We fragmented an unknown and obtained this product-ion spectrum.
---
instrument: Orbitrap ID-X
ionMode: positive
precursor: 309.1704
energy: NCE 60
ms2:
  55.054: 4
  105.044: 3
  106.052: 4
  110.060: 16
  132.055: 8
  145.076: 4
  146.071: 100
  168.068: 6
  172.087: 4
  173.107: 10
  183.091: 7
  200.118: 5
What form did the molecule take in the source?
[M+H]+
What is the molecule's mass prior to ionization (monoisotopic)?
308.1637
Precursor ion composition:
C18H21N4O+
Peak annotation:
200.118 C12H14N3+; 183.091 C12H11N2+; 173.107 C11H13N2+; 168.068 C11H8N2+; 146.071 C8H8N3+; 132.055 C7H6N3+; 110.060 C6H8NO+; 55.054 C4H7+
Which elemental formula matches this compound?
C18H20N4O
Write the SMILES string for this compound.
Cc1cc(OCC2CCCN(c3cccnc3C#N)C2)ccn1
